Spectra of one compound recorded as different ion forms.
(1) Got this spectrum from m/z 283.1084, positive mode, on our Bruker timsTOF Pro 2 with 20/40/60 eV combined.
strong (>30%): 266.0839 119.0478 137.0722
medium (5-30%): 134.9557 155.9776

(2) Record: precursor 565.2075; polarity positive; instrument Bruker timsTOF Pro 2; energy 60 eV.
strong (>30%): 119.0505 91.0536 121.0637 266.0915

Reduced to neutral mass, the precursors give 282.1011 from 283.1084 as [M+H]+; 282.1001 from 565.2075 as [2M+H]+.
Assigned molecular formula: C16H14N2O3. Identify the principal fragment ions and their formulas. from the [M+H]+ precursor, 137.0722 C7H9N2O+; 119.0478 C8H7O+. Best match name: N-(3-carbamoylphenyl)-2,3-dihydro-1-benzofuran-3-carboxamide. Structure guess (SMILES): NC(=O)c1cccc(NC(=O)C2COc3ccccc32)c1.
